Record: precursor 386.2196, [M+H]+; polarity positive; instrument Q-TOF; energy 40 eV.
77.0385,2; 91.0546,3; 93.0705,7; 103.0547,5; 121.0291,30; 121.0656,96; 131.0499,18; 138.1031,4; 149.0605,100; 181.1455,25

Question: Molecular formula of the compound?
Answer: C20H27N5O3
Question: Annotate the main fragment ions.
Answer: 149.0605 C9H9O2+; 121.0656 C8H9O+; 121.0291 C7H5O2+
Question: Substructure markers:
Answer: 77.0385 = phenyl
Question: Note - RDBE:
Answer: 10
Question: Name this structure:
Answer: 2-ethoxy-N-{2-[8-methyl-3-(propan-2-yl)-5H,6H,7H,8H-[1,2,4]triazolo[4,3-a]pyrazin-7-yl]-2-oxoethyl}benzamide
Question: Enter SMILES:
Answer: CCOc1ccccc1C(=O)NCC(=O)N1CCn2c(C(C)C)nnc2C1C
